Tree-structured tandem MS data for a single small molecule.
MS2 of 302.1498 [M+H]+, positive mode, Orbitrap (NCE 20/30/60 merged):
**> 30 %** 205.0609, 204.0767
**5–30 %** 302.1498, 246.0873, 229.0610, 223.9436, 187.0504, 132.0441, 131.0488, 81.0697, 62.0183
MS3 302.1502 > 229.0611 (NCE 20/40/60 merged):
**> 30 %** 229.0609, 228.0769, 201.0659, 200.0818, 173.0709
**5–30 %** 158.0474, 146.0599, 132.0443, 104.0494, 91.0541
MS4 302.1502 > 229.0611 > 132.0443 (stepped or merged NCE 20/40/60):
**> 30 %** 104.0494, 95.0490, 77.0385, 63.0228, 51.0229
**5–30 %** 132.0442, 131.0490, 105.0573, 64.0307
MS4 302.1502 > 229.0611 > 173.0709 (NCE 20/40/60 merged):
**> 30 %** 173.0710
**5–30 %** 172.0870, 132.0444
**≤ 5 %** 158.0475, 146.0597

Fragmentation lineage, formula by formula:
C16H20N3O3+ -(C4H11N)-> C12H9N2O3+ -(C2O2)-> C10H9N2O+
FORMULA	C16H19N3O3
SMILES	CC1(C)CC(NC(=O)c2cc(-c3ccccc3O)n[nH]2)CO1
